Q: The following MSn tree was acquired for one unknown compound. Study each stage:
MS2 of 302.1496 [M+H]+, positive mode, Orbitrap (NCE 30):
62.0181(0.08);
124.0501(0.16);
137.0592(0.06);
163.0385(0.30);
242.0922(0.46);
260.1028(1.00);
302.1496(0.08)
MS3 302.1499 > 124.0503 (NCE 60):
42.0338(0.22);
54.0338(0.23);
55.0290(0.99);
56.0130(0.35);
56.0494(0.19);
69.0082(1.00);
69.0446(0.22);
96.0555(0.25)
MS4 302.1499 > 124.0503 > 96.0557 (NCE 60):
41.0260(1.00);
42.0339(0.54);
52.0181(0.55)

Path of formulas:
C16H20N3O3+ -(C11H14O2)-> C5H6N3O+ -(CO)-> C4H6N3+
Predicted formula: C16H19N3O3. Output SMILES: c1c(C)nn(C(C)C)c1NC(=O)c1ccc2c(c1)OCCO2.
